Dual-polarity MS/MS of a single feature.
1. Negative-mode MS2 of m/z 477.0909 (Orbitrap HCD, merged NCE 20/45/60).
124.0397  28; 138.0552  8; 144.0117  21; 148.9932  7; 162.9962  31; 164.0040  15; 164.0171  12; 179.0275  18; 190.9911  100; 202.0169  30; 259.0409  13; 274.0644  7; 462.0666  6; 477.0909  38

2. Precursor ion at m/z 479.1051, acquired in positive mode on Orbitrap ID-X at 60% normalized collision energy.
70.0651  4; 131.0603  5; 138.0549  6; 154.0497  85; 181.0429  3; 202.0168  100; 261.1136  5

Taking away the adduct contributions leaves 478.0982 from 477.0909 as [M-H]-; 478.0978 from 479.1051 as [M+H]+.
Formula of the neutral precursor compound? C20H22N4O6S2
Formula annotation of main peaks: from the [M+H]+ precursor, 202.0168 C7H8NO4S+; 138.0549 C7H8NO2+; 70.0651 C4H8N+
Structure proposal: COC(=O)c1cc(S(=O)(=O)N2CCCC2C(=O)Nc2nc3ccc(OC)cc3s2)cn1C
